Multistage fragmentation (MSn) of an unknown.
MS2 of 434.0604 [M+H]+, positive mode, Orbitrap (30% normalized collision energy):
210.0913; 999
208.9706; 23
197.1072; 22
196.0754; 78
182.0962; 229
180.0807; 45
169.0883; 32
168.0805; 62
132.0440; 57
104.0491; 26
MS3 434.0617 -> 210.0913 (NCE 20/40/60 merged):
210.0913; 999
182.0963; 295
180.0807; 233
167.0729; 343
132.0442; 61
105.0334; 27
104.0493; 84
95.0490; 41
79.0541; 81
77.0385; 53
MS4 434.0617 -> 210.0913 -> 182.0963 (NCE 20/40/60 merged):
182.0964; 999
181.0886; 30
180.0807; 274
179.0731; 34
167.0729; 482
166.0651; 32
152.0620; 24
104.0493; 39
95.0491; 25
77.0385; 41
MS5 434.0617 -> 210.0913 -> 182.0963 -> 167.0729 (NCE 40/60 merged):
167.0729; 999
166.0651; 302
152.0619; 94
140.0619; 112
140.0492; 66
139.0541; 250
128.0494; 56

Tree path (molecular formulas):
C21H17BrN5O+ -(C7H5BrN4)-> C14H12NO+ -(CO)-> C13H12N+ -(CH3)-> C12H9N+
{"formula": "C21H16BrN5O", "smiles": "O=C(Cn1nnnc1-c1ccc(Br)cc1)N(c1ccccc1)c1ccccc1"}
